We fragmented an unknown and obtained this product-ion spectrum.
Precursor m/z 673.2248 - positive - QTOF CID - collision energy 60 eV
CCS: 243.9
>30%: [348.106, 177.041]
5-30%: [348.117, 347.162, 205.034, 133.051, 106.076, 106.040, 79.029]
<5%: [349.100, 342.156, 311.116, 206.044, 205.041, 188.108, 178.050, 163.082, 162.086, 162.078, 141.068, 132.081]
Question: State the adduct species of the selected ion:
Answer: [2M+Na]+
Question: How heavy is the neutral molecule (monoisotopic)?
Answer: 325.1175
Question: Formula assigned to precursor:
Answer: C32H30N10NaO6+
Question: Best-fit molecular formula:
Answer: C16H15N5O3
Question: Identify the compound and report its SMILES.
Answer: c1(=O)onc(-c2ncccn2)n1CC(=O)Nc1cccc(C)c1C
